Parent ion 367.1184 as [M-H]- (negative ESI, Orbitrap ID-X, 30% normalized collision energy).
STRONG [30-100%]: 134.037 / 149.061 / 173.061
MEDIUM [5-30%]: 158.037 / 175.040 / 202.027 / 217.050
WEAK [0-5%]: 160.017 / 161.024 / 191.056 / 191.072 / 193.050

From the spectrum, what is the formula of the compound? C21H20O6. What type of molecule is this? Diarylheptanoids / Linear diarylheptanoids. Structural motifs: ketone, phenol, methoxy, benzene ring. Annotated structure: COc1cc(C=CC(=O)C=C(O)C=Cc2ccc(O)c(OC)c2)ccc1O. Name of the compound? (1E,4Z,6E)-5-hydroxy-1,7-bis(4-hydroxy-3-methoxyphenyl)hepta-1,4,6-trien-3-one.
